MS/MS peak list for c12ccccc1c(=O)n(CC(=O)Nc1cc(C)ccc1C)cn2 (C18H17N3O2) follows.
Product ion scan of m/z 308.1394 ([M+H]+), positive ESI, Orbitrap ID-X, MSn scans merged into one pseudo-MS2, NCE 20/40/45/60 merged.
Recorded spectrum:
S, above 30% of base peak	134.0963; 147.0551; 308.1388
M, 5-30%	65.0385; 91.0541; 92.0494; 95.0490; 104.0494; 105.0697; 107.0853; 120.0443; 130.0287
